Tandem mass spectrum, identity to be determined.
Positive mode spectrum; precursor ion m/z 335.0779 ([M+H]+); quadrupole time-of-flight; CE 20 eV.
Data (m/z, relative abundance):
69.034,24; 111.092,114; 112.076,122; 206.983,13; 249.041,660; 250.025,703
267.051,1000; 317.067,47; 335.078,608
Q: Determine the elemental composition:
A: C14H14ClF3N2O2
Q: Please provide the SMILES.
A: O=C(NCCNC(=O)C1CC1)c1cc(Cl)cc(C(F)(F)F)c1
